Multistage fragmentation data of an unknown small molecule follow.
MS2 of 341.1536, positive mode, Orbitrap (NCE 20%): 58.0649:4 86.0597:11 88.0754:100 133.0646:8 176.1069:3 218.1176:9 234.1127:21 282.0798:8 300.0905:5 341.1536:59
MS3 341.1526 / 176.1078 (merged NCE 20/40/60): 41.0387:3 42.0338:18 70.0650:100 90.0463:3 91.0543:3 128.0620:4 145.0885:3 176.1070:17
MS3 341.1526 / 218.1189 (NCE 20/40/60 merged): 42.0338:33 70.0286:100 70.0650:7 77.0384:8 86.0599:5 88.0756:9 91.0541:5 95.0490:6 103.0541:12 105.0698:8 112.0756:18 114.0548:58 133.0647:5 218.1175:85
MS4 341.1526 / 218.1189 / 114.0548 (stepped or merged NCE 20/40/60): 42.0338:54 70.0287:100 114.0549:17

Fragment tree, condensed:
C16H25N2O4S+, minus C5H11NO3S gives C11H14NO+
C16H25N2O4S+, minus C3H9NO2S gives C13H16NO2+, minus C8H8 gives C5H8NO2+
adduct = [M+H]+
formula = C16H24N2O4S
smiles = CCCNS(=O)(=O)c1ccc(CCC(=O)N2CCOCC2)cc1
name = 4-(3-Morpholin-4-yl-3-oxo-propyl)-N-propyl-benzenesulfonamide
